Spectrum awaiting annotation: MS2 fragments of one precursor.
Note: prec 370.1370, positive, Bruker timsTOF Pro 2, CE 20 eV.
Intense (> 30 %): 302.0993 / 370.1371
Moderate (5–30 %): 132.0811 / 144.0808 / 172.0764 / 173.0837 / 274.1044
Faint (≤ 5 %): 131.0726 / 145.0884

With [M+H]+ as the ion type, we get M = 370.1370 - 1.0073 = 369.1297.
Accurate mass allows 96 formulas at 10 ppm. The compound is C20H17F2N3O2 (+2.3 ppm, 13 rings plus double bonds).
Fragment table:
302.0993 C17H14F2NO2+, loss of C3H4N2
274.1044 C16H14F2NO+, loss of C4H4N2O
173.0837 C11H11NO+, loss of C9H7F2N2O
144.0808 C10H10N+, loss of C10H8F2N2O2
132.0811 C9H10N+, loss of C11H8F2N2O2
Annotation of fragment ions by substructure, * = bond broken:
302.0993 *C1Cc2ccccc2N(C(=O)COc2ccc(F)cc2F)C1
173.0837 *CC(=O)N1CC(*)Cc2ccccc21
132.0811 *C1Cc2ccccc2N(*)C1
Annotation: O=C(COc1ccc(F)cc1F)N1CC(n2cccn2)Cc2ccccc21, C20H17F2N3O2
Alternative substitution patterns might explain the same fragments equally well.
